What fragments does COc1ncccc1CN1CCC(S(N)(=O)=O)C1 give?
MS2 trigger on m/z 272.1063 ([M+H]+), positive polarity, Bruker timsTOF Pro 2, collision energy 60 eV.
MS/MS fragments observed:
(122.0613) 4 "C7H8NO+"; (94.0660) 16 "C6H8N+"; (92.0506) 100 "C6H6N+"; (78.0346) 5 "C5H4N+"
CCS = 157.4
